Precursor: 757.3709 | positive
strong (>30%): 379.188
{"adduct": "[2M+H]+", "neutral_mass": "378.1804", "formula": "C20H22N6O2", "fragments": "379.188 C20H23N6O2+", "instrument": "Bruker timsTOF Pro 2", "collision_energy": "20 eV", "ccs": "275.9"}
